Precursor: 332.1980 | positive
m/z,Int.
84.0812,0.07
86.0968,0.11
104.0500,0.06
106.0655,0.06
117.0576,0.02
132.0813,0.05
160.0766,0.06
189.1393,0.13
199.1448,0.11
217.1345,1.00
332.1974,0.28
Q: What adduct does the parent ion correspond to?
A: [M+H]+
Q: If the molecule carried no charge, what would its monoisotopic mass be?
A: 331.1896
Q: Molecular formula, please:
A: C18H25N3O3
Q: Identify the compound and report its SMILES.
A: CCN(CC(=O)N1CCOCC1)C1CCN(c2ccccc2)C1=O
Q: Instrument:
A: Bruker timsTOF Pro 2
Q: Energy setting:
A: 20/40/60 eV combined
Q: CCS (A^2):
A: 181.2
